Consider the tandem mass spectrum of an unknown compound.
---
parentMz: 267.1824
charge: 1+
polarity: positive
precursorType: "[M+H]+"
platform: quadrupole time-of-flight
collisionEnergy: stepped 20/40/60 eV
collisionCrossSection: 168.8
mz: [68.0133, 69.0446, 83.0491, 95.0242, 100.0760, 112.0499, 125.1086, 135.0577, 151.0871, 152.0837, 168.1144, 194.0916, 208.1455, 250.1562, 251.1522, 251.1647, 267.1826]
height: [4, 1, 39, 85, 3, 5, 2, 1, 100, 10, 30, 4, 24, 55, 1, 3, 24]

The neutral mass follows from [M+H]+ as 267.1824 - 1.0073 = 266.1751 Da.
Considering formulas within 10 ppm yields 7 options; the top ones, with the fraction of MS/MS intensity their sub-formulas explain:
C10H23FN4O3 -1.1 ppm, 35%
C11H27N2O3P -3.0 ppm, 5%
C13H22N4O2 +3.2 ppm, 97%
C12H27ClN2O2 -3.7 ppm, 1%
C8H23ClN8 +6.4 ppm, 50%
Assigning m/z 168.1144 as C8H14N3O+ works for C13H22N4O2; the same peak has no subformula in C8H23ClN8.
Most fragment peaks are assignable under C13H22N4O2, so it is kept (+3.2 ppm, RDBE 5).
Going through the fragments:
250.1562 C13H20N3O2+, loss of ammonia (H3N)
208.1455 C11H18N3O+, loss of C2H5NO
168.1144 C8H14N3O+, loss of C5H9NO
152.0837 C7H10N3O+, loss of C6H13NO
151.0871 C8H11N2O+, loss of C5H12N2O
95.0242 C4H3N2O+, loss of C9H20N2O
83.0491 C5H7O+, loss of C8H16N4O
Putative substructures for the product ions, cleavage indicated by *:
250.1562 *C(=O)CC(C)(C)NC(=O)c1cnn(CC(C)C)c1
208.1455 *C(C)(C)NC(=O)c1cnn(CC(C)C)c1
168.1144 *NC(=O)c1cnn(CC(C)C)c1
151.0871 *C(=O)c1cnn(CC(C)C)c1
Formula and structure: C13H22N4O2; CC(C)Cn1cc(C(=O)NC(C)(C)CC(N)=O)cn1
